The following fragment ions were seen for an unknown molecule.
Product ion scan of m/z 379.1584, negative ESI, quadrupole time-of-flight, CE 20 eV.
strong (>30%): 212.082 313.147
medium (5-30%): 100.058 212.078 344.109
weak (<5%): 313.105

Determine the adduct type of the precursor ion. [M+HCOO]-
Top-ranked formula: C17H20F2N4O
Name: (2S)-2-(difluoromethyl)-N-{1-[3-(1H-pyrazol-1-yl)phenyl]ethyl}pyrrolidine-1-carboxamide
Putative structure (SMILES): CC(NC(=O)N1CCCC1C(F)F)c1cccc(-n2cccn2)c1
